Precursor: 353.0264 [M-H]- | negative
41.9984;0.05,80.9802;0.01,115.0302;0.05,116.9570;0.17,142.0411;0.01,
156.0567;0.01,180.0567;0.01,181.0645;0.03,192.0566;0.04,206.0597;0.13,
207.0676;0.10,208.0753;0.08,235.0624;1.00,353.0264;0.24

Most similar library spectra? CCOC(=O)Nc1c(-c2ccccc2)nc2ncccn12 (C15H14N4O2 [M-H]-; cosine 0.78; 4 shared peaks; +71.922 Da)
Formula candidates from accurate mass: C17H11ClN4OS (-1.5 ppm), C13H14Cl2F2N2O3 (-3.6 ppm), C11H16Cl2N4O3S (+4.7 ppm); 78 CHNOPSFCl formulas within 5 ppm
Which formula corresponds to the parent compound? C17H11ClN4OS
Which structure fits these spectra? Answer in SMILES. O=C(Nc1ccc(-c2nc3ccncc3[nH]2)cc1)c1cc(Cl)cs1
Proposed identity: 4-chloro-N-(4-{3H-imidazo[4,5-c]pyridin-2-yl}phenyl)thiophene-2-carboxamide
Instrument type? Orbitrap ID-X, MSn scans merged into one pseudo-MS2
Which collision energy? stepped or merged NCE 20/40/45/60
